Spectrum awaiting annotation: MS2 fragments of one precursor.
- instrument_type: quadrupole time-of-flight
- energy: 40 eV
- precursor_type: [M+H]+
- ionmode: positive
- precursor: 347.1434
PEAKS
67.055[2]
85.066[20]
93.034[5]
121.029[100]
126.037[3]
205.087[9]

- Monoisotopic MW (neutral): 346.1351
- Peak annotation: 205.087 C12H13O3+; 121.029 C7H5O2+; 93.034 C6H5O+; 85.066 C5H9O+
- Which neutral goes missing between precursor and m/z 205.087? C6H10N2S
- Give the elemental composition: C18H22N2O3S
- Total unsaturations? 9
- What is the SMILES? CCc1cnc(CNC(=O)c2ccc(OCC3CCCO3)cc2)s1
- Molecule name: N-[(5-ethyl-1,3-thiazol-2-yl)methyl]-4-[(oxolan-2-yl)methoxy]benzamide
